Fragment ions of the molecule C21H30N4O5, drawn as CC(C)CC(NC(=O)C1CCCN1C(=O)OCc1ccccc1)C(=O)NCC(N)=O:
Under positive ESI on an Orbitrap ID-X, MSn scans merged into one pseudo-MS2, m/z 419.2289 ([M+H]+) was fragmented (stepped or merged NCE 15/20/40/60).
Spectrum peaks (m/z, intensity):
|m/z|Intensity|annotation|
|-----|-----|-----|
|41.0386|0.02|C3H5+|
|51.0229|0.04|C4H3+|
|63.0228|0.04|C5H3+|
|65.0385|0.40|C5H5+|
|70.0648|0.05|C4H8N+|
|91.0541|1.00|C7H7+|
|160.1120|0.36|C11H14N+|
|232.0967|0.04|C13H14NO3+|
|317.1858|0.11|C18H25N2O3+|
|345.1805|0.12|C19H25N2O4+|
|402.2026|0.03|C21H28N3O5+|
